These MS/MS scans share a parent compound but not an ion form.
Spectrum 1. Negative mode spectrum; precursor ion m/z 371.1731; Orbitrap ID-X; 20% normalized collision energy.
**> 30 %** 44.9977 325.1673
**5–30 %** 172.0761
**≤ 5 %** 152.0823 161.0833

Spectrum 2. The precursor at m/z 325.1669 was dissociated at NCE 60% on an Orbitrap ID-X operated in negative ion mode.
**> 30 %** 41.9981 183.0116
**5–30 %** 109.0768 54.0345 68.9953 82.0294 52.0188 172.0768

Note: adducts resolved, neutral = 326.1749 from 371.1731 as [M+HCOO]-, 326.1742 from 325.1669 as [M-H]-.
- Assigned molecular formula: C18H22N4O2
- Which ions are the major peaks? from the [M+HCOO]- precursor, 325.1673 C18H21N4O2-, 172.0761 C11H10NO-, 152.0823 C7H10N3O-
- Canonical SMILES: CCc1nn(C)cc1C(=O)NC1CCC(=O)NC1c1ccccc1
